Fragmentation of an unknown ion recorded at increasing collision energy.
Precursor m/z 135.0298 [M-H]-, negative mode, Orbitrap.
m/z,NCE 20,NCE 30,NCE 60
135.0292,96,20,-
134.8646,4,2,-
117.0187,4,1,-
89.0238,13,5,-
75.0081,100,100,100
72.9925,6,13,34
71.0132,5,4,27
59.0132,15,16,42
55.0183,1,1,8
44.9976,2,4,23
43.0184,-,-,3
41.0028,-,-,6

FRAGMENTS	89.0238 C3H5O3-; 75.0081 C2H3O3-; 72.9925 C2HO3-; 71.0132 C3H3O2-; 59.0132 C2H3O2-; 44.9976 CHO2-
FORMULA	C4H8O5
NAME	L-threonic acid
SMILES	C(O)C(O)C(O)C(=O)O
REPORTED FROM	Arabidopsis thaliana, Solanum lycopersicum, Homo sapiens, Caenorhabditis elegans and others
